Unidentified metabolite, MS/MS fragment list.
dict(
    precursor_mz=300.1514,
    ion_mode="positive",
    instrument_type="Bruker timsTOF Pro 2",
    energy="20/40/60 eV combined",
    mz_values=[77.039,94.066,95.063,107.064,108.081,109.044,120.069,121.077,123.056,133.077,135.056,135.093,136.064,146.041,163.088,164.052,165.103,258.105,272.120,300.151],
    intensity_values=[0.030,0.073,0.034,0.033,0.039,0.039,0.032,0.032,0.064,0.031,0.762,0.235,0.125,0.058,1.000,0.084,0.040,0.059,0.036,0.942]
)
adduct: [M+H]+
fragments: 164.052 C9H7FNO+; 163.088 C9H11N2O+; 136.064 C7H8N2O+; 135.056 C7H7N2O+; 123.056 C6H7N2O+
diagnostic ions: 109.044 = fluorobenzyl
formula: C17H18FN3O
rdbe: 10
groups: amide, benzene ring, pyrazole, aryl fluoride
smiles: Cn1cc(C(=O)N2CCc3cc(F)ccc32)c(C2CCC2)n1
